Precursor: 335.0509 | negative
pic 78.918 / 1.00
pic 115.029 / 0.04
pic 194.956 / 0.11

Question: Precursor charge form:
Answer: [M-H]-
Question: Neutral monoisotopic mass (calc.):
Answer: 336.0586
Question: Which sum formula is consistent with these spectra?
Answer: C14H17BrN4O
Question: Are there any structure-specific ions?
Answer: 78.918 = bromide
Question: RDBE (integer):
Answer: 8
Question: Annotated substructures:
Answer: amide; primary amine; benzene ring; pyrazole; aryl bromide
Question: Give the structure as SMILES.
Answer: NCC1CCCC1NC(=O)c1n[nH]c2ccc(Br)cc12
Question: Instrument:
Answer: Bruker timsTOF Pro 2
Question: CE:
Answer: 60 eV
Question: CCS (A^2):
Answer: 174.8
